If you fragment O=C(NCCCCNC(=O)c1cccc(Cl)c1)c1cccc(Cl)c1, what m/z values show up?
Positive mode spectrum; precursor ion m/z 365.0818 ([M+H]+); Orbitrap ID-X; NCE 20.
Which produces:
m/z	Rel. Int.	label
72.081	0.55	C4H10N+
138.994	0.31	C7H4ClO+
168.021	0.03	C8H7ClNO+
209.084	0.13	C11H14ClN2+
210.068	1.00	C11H13ClNO+
365.081	0.52	C18H19Cl2N2O2+
